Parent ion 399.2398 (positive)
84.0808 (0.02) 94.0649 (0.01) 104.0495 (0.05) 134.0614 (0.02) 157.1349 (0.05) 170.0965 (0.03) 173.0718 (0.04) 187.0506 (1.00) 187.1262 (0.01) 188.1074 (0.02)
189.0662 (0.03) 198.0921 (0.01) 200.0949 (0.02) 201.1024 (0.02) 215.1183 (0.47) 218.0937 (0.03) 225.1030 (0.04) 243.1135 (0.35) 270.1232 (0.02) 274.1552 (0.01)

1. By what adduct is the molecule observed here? [M+H]+
2. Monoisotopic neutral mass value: 398.2318
3. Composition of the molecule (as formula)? C22H30N4O3
4. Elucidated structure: c1cccc(-n2cc(OCC(C)C)c(C(=O)N3CCC(N(C)C(C)=O)CC3)n2)c1
5. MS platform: Bruker timsTOF Pro 2
6. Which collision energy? 40 eV
7. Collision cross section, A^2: 205.5
